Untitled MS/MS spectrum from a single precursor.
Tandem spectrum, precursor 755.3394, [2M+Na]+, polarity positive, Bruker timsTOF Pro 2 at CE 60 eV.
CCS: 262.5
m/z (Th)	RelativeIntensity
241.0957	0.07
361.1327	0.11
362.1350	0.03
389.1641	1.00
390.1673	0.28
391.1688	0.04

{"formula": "C22H23FN2O2", "groups": "amide, lactam, benzene ring, aryl fluoride", "smiles": "c1cc(F)ccc1C1(NC(=O)c2cccc(CN3CCCC3=O)c2)CCC1"}
